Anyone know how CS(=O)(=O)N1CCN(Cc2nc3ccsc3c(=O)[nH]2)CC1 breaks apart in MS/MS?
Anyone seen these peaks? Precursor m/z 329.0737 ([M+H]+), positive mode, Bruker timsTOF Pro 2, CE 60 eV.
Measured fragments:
68.0496,21
70.0653,20
83.0607,41
97.0763,100
126.0012,38
135.0019,22
166.0204,39
177.0701,66
CCS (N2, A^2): 167.3
